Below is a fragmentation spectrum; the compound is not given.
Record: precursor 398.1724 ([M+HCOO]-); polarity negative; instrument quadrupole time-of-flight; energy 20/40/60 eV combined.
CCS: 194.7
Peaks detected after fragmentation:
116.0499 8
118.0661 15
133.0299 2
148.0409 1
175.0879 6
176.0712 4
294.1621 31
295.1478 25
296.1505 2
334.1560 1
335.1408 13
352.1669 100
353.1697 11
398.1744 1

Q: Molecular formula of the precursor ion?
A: C21H24N3O5-
Q: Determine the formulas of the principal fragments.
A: 352.1669 C20H22N3O3-, 295.1478 C18H19N2O2-, 294.1621 C18H20N3O-
Q: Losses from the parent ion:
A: CH2O2 (formic acid from the adduct) to 352.1669
Q: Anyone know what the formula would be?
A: C20H23N3O3
Q: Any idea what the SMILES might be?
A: CC(CNC(=O)c1cccc(OCC(N)=O)c1)N1CCc2ccccc21
Q: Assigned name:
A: 3-(carbamoylmethoxy)-N-[2-(2,3-dihydro-1H-indol-1-yl)propyl]benzamide
